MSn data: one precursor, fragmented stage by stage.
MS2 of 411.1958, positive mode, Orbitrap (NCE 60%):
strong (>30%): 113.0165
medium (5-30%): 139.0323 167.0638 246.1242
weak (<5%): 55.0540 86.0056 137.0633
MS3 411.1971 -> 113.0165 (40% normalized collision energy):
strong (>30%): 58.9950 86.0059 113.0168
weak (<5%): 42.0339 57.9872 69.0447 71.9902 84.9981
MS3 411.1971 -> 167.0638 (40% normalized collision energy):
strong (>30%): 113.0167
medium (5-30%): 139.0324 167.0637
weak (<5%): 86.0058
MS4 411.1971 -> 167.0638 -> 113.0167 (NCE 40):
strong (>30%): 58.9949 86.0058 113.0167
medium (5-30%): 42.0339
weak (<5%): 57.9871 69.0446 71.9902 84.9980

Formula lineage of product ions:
C21H27N6OS+ -(C17H22N4O)-> C4H5N2S+
C21H27N6OS+ -(C13H16N4O)-> C8H11N2S+ -(C4H6)-> C4H5N2S+
ADDUCT	[M+H]+
FORMULA	C21H26N6OS
SMILES	Cc1nc(C(=O)NC2CCN(c3nccs3)CC2)nn1-c1ccccc1C(C)C
